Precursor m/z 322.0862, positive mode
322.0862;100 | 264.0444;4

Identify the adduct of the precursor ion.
[M+H]+
Formulas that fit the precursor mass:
C14H13ClFN5O (-1.1 ppm), C9H10F3N7O3 (-2.5 ppm), C17H11F4NO (+3.9 ppm), C9H22Cl2N3O3P (+4.2 ppm), C15H8FN7O (+4.6 ppm); 39 CHNOPSFCl formulas within 5 ppm
Elemental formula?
C14H13ClFN5O
Canonical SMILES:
COCCn1cnc2c(Nc3ccc(Cl)c(F)c3)ncnc21
Give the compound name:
N-(4-chloro-3-fluorophenyl)-9-(2-methoxyethyl)-9H-purin-6-amine
MS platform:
Orbitrap ID-X
Energy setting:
20% (normalized)
